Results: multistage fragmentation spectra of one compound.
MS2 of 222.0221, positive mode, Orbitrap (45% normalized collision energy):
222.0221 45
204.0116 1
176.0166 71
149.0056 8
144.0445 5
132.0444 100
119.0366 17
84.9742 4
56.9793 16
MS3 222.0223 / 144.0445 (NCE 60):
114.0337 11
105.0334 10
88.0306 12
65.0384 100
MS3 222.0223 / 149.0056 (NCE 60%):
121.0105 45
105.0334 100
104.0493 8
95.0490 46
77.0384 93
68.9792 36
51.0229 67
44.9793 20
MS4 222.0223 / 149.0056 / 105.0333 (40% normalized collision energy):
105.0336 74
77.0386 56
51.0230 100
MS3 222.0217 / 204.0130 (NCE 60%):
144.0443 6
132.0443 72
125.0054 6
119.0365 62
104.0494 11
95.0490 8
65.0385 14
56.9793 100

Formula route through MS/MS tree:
C10H8NO3S+, minus H2O gives C10H6NO2S+
Precursor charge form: [M+H]+. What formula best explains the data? C10H7NO3S. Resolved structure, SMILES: O=C(O)c1csc(-c2ccc(O)cc2)n1. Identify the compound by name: 2-(4-hydroxyphenyl)-1,3-thiazole-4-carboxylic acid.
